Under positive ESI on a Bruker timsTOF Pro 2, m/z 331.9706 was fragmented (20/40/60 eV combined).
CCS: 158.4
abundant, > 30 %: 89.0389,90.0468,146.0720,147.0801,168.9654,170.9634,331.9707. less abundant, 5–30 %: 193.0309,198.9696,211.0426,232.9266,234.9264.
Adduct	[M+H]+
Formula	C10H10BrN3O3S
Groups	sulfonamide; benzene ring; aryl bromide
Smiles	Cc1nc(NS(=O)(=O)c2ccc(C)c(Br)c2)no1
Name	3-bromo-4-methyl-N-(5-methyl-1,2,4-oxadiazol-3-yl)benzene-1-sulfonamide
